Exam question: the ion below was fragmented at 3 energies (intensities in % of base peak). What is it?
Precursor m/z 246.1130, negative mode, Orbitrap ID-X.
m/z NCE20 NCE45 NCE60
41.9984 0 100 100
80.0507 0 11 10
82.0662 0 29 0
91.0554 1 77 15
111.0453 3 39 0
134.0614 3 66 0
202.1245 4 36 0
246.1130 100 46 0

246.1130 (C14H16NO3-) is most intense at low collision energy but is overtaken by 41.9984 (CNO-) at high collision energy.
Q: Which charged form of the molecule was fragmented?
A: [M-H]-
Q: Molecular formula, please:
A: C14H17NO3
Q: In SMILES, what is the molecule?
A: O=C(NC1CCC(C(=O)O)C1)c1cccc(C)c1
